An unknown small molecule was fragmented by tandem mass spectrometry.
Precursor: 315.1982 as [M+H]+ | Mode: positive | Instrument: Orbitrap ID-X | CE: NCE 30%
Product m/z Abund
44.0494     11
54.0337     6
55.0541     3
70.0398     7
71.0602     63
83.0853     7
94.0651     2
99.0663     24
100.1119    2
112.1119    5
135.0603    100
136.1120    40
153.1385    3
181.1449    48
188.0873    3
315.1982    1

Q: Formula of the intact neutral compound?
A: C18H23FN4
Q: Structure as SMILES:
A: Fc1cccc2c1CCC2n1cc(CNC2CCCCC2)nn1
